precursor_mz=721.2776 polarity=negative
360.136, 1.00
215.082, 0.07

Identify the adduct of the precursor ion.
[2M-H]-
Chemical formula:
C21H19N3O3
Give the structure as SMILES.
C1CC1C(=O)Nc1cccc(CNC(=O)c2cc3ccccc3c(=O)[nH]2)c1
Instrument:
Bruker timsTOF Pro 2
Which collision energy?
40 eV
CCS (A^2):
256.5
